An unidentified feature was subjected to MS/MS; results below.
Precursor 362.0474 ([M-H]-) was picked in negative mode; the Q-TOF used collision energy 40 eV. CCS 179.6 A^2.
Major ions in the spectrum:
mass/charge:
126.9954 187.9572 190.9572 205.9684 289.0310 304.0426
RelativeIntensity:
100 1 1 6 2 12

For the [M-H]- case the neutral comes to 362.0474 + 1.0073 = 363.0547 Da.
10 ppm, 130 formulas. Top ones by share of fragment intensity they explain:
C12H12ClF2N5O4 +0.2 ppm, 100%
C11H12F3N7S2 -0.3 ppm, 100%
C14H18ClNO6S +0.9 ppm, 100%
The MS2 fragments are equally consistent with C14H18ClNO6S and with C11H12F3N7S2; C14H18ClNO6S is the formula (+0.9 ppm, RDBE 6).
What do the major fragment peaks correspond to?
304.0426 C12H15ClNO4S-, loss of C2H2O2
205.9684 C6H5ClNO3S-, loss of C8H12O3
126.9954 C6H4ClO-, loss of C8H13NO5S
Substructure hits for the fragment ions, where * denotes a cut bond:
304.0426 *NS(=O)(=O)c1cc(Cl)ccc1OCC1CCCCO1
205.9684 *NS(=O)(=O)c1cc(Cl)ccc1O*
126.9954 *Oc1ccc(Cl)cc1*
What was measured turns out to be O=C(O)CNS(=O)(=O)c1cc(Cl)ccc1OCC1CCCCO1, i.e. C14H18ClNO6S.
